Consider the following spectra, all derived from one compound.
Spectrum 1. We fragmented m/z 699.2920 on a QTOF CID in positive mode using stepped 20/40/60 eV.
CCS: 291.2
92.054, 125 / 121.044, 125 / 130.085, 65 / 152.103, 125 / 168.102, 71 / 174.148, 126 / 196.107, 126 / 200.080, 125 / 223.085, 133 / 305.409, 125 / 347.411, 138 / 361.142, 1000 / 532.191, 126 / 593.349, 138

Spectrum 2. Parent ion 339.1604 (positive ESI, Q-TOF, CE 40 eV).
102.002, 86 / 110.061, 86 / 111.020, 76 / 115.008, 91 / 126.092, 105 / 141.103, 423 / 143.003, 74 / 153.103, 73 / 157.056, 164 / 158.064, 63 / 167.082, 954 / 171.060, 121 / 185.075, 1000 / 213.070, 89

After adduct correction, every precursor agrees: 338.1514 from 699.2920 as [2M+Na]+; 338.1531 from 339.1604 as [M+H]+.
Provide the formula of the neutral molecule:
C14H22N6O2S
Propose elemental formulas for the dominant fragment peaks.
from the [M+H]+ precursor, 185.075 C8H13N2OS+; 171.060 C7H11N2OS+; 167.082 C8H11N2O2+; 157.056 C5H9N4S+; 141.103 C7H13N2O+
Translate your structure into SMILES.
CC(C)Cn1nnnc1SCC(=O)Nc1cc(C(C)(C)C)no1
